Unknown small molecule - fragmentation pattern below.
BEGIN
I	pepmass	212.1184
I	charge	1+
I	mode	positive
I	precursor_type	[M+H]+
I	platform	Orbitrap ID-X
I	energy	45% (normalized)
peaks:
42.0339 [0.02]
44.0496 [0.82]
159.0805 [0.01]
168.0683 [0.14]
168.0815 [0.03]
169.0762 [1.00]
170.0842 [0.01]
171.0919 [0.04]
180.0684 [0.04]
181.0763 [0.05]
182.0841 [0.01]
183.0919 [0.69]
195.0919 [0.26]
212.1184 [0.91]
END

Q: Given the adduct [M+H]+, what is the neutral mass? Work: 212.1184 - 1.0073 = 211.1111 Da.
Note: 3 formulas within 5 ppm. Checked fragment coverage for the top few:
C13H13N3 +0.8 ppm, 99%
C5H17N5O2S +3.9 ppm, 27%
C10H14FN3O -4.6 ppm, 27%
Formula C13H13N3 matches the most product ion signal (+0.8 ppm, 9 rings plus double bonds).
Fragments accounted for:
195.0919 C13H11N2+, loss of ammonia (H3N)
183.0919 C12H11N2+, loss of CH3N
169.0762 C11H9N2+, loss of C2H5N
168.0683 C11H8N2+, loss of C2H6N
44.0496 C2H6N+, loss of C11H8N2
Q: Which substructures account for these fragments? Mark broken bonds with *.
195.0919 *CC1CC(C*)c2cc3nccnc3cc21
169.0762 *C1CC(*)c2cc3nccnc3cc21
168.0683 *C1CC(*)c2cc3nccnc3cc21
Identified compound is Varenicline; C13H13N3; c12cc3nccnc3cc1C1CNCC2C1
